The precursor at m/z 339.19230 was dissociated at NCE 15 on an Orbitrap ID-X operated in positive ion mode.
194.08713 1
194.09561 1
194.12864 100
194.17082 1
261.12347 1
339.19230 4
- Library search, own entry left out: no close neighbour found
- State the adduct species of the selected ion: [M+H]+
- Theoretical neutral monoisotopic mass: 338.1855
- Chemical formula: C18H22N6O
- The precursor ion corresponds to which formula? C18H23N6O+
- For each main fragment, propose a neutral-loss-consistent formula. 194.12864 C10H16N3O+
- Suggested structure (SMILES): CC(C)c1cc(C(=O)NCCn2cc(-c3ccccc3)nn2)n(C)n1
